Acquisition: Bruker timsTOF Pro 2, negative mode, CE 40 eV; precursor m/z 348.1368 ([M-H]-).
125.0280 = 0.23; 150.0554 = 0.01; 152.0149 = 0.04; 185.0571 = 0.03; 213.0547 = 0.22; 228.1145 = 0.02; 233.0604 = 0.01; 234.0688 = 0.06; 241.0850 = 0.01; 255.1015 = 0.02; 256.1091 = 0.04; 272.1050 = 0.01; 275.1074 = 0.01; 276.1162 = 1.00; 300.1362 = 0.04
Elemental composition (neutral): C17H20FN3O4
Note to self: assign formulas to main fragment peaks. 276.1162 C14H15FN3O2-; 234.0688 C11H9FN3O2-; 125.0280 C6H4FNO-
Resolved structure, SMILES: Cc1nn(C(C)C)cc1C(=O)Nc1ccc(OC(C)C(=O)O)c(F)c1
Compound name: 2-{2-fluoro-4-[3-methyl-1-(propan-2-yl)-1H-pyrazole-4-amido]phenoxy}propanoic acid
